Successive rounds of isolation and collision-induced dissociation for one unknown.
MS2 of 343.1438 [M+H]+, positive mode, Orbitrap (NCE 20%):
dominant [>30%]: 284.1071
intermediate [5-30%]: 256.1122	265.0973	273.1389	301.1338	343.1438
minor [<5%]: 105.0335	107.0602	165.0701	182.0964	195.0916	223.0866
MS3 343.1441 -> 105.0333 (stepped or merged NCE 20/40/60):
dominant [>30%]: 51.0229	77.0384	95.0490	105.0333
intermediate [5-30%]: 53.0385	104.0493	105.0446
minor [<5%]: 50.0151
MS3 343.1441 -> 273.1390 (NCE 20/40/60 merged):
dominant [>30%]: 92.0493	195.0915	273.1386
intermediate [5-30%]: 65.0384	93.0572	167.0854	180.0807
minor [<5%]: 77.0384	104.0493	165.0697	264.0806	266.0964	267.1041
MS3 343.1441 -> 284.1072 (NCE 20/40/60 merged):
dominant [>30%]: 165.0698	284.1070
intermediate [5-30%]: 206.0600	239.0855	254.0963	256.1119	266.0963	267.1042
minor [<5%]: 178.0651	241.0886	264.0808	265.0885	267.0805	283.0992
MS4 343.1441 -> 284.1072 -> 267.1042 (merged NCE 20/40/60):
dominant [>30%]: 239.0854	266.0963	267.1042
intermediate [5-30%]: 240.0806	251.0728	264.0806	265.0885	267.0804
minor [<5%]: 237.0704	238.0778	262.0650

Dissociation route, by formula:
C22H19N2O2+ -(C15H14N2O)-> C7H5O+
C22H19N2O2+ -(C3H2O2)-> C19H17N2+
C22H19N2O2+ -(C2H5NO)-> C20H14NO+ -(HO)-> C20H13N+
Q: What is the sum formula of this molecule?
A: C22H18N2O2
Q: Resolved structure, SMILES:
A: CC1=NN(c2ccccc2)C(=O)C(c2ccccc2)(c2ccccc2)O1
Q: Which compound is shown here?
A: 2-methyl-4,6,6-triphenyl-4H-1,3,4-oxadiazin-5(6H)-one
